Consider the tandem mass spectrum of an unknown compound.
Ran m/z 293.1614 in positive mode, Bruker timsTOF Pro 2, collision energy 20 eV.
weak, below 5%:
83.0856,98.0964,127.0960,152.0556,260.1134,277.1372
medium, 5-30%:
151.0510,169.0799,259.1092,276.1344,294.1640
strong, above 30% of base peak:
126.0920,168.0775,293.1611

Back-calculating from [M+H]+, 293.1614 - 1.0073 yields a neutral mass of 292.1541 Da.
14 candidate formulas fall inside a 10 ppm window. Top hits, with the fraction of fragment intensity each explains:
C14H20N4O3 +2.0 ppm, 83%
C12H22F2N4S +2.7 ppm, 78%
C9H21ClN8O +4.9 ppm, 84%
Rather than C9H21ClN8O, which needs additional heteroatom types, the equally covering C14H20N4O3 is selected (+2.0 ppm, RDBE 7).
Interpreting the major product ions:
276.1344 C14H18N3O3+, loss of ammonia (H3N)
259.1092 C14H15N2O3+, loss of H6N2
168.0775 C7H10N3O2+, loss of C7H11NO
151.0510 C7H7N2O2+, loss of C7H14N2O
126.0920 C7H12NO+, loss of C7H9N3O2
For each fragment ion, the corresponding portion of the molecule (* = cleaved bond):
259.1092 *C(=O)c1cc(NC(=O)C2CCCC(*)C2)cnc1OC
168.0775 *Nc1cnc(OC)c(C(N)=O)c1
151.0510 *c1cnc(OC)c(C(N)=O)c1
126.0920 *C(=O)C1CCCC(N)C1
Candidate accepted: COc1ncc(NC(=O)C2CCCC(N)C2)cc1C(N)=O, C14H20N4O3.
